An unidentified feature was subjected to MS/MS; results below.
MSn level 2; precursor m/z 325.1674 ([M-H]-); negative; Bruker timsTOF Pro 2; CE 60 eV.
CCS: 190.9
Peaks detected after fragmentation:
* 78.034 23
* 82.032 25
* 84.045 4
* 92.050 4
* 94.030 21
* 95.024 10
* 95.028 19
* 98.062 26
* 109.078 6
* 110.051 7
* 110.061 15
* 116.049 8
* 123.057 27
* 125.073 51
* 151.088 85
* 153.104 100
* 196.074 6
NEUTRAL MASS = 326.1743
PRECURSOR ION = C18H21N4O2-
FORMULA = C18H22N4O2
SMILES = N#Cc1cccc(CCNC(=O)N2CCCC2C(=O)NC2CC2)c1
